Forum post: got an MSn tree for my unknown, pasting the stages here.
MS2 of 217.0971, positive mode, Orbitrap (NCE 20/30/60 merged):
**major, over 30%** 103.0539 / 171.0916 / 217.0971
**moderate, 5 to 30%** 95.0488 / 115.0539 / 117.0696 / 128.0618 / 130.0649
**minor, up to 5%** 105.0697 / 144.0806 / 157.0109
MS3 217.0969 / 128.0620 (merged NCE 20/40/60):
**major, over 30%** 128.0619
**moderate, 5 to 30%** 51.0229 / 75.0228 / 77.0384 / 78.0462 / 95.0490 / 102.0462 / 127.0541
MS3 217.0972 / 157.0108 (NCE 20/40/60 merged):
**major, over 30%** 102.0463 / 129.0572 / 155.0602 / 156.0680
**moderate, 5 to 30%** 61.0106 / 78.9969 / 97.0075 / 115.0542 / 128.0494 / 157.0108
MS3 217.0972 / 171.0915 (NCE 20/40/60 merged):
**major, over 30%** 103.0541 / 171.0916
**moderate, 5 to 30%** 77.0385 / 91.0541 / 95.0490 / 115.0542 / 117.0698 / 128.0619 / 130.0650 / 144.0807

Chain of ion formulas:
C12H13N2O2+, minus CH2O2 gives C11H11N2+
1. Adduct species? [M+H]+
2. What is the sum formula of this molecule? C12H12N2O2
3. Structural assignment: Cc1nn(CC(=O)O)cc1-c1ccccc1
